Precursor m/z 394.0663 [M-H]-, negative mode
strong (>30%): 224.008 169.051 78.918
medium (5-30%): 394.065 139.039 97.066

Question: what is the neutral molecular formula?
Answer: C18H22BrNO4
Question: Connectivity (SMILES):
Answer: CC1(C)CN(C(=O)C2(CC(=O)O)CCOCC2)c2cc(Br)ccc21
Question: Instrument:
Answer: Bruker timsTOF Pro 2
Question: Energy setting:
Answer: stepped 20/40/60 eV
Question: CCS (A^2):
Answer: 266.4
